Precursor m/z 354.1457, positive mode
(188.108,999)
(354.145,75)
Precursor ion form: [M+H]+
Assigned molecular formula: C19H19N3O4
Annotate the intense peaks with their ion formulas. 188.108 C12H14NO+
Molecular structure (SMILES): N(C(=O)c1cccc(C(=O)O)n1)C(CN1CCCC1=O)c1ccccc1
Instrument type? Bruker timsTOF Pro 2
CE: 20 eV
CCS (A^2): 183.3
